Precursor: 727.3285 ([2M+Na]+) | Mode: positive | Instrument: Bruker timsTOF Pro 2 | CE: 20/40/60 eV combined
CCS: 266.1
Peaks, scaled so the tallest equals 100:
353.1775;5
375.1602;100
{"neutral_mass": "352.1699", "formula": "C20H21FN4O", "precursor_ion": "C40H42F2N8NaO2+"}
